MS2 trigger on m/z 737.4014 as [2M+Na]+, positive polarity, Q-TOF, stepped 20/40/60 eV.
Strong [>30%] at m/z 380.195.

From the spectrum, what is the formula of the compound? C20H27N3O3.
